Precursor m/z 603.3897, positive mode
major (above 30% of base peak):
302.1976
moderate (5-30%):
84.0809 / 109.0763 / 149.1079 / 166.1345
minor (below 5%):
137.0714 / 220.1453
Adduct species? [2M+H]+
Anyone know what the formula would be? C16H23N5O
Which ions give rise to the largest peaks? 302.1976 C16H24N5O+; 220.1453 C12H18N3O+; 166.1345 C9H16N3+; 149.1079 C9H13N2+; 137.0714 C7H9N2O+; 109.0763 C6H9N2+; 84.0809 C5H10N+
Write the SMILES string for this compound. Cc1n[nH]c(C)c1CC(=O)N1CCCCC1c1cnn(C)c1
Compound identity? 2-(3,5-dimethyl-1H-pyrazol-4-yl)-1-[2-(1-methyl-1H-pyrazol-4-yl)piperidin-1-yl]ethan-1-one
Instrument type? Bruker timsTOF Pro 2
Energy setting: 20/40/60 eV combined
Collision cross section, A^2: 250.6
